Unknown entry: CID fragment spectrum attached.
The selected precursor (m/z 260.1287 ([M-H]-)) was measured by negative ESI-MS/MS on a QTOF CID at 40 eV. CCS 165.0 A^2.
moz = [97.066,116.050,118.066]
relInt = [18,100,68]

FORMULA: C15H19NO3
SMILES: CC(C)(CC(=O)O)CC(=O)N1CCc2ccccc21
